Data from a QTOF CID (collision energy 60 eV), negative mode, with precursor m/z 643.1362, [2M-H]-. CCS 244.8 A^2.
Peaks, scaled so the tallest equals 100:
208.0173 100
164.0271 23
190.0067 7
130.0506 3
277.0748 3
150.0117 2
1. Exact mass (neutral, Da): 322.0720
2. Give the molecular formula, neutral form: C15H15ClN2O4
3. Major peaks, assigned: 190.0067 C10H5ClNO-; 164.0271 C9H7ClN-; 130.0506 C5H8NO3-
4. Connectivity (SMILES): O=C(O)C1COCCN1C(=O)Cn1ccc2ccc(Cl)cc21
5. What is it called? 4-[2-(6-chloro-1H-indol-1-yl)acetyl]morpholine-3-carboxylic acid
